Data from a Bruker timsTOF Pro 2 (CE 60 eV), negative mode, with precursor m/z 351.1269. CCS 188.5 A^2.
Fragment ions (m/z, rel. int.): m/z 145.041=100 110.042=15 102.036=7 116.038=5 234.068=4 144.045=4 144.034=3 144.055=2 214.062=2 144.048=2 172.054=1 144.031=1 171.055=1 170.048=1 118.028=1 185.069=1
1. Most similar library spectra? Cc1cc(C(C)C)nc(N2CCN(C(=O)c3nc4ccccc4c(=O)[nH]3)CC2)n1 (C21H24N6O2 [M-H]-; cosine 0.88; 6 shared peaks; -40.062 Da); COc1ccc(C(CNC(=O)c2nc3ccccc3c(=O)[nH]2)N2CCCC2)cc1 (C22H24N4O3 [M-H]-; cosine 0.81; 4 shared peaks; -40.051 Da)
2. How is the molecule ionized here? [M-H]-
3. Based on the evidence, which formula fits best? C19H17FN4O2
4. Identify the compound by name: 2-[4-(2-fluorophenyl)piperazine-1-carbonyl]-3,4-dihydroquinazolin-4-one
5. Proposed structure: O=C(c1nc2ccccc2c(=O)[nH]1)N1CCN(c2ccccc2F)CC1
